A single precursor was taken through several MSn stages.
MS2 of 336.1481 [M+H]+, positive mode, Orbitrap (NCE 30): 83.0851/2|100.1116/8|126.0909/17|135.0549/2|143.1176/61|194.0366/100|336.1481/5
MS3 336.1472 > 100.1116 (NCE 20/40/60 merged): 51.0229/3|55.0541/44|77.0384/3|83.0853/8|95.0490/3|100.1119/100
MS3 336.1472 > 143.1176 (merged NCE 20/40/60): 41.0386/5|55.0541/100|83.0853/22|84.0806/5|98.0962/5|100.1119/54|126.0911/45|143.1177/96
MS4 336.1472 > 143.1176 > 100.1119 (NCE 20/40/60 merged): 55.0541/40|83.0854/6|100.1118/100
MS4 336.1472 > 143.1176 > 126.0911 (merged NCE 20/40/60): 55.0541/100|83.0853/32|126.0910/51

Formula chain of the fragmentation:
C17H23ClN3O2+ -(C11H9ClN2O2)-> C6H14N+
C17H23ClN3O2+ -(C10H8ClNO)-> C7H15N2O+ -(CHNO)-> C6H14N+
C17H23ClN3O2+ -(C10H8ClNO)-> C7H15N2O+ -(H3N)-> C7H12NO+
What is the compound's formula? C17H22ClN3O2
SMILES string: CC1CCCN(C(=O)NC2CC(=O)N(c3ccc(Cl)cc3)C2)C1
